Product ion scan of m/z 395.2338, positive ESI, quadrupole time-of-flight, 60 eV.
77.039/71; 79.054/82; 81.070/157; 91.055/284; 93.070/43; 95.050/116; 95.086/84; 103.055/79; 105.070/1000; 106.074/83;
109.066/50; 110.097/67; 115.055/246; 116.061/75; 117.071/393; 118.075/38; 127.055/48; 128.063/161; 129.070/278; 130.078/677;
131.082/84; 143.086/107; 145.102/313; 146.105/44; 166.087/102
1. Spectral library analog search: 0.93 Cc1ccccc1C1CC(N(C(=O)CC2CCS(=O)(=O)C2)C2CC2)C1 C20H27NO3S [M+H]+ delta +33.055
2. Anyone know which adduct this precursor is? [M+H]+
3. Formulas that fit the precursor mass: C21H31FN2O4 (-0.7 ppm), C24H30N2O3 (+2.2 ppm), C24H30F4 (-4.7 ppm), C19H39ClN2S2 (+5.6 ppm), C17H27FN8O2 (+6.1 ppm); 54 CHNOPSFCl formulas within 10 ppm
4. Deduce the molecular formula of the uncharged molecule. C24H30N2O3
5. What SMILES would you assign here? Cc1ccccc1C1CC(N(C(=O)CN2C(=O)C3CCCCC3C2=O)C2CC2)C1
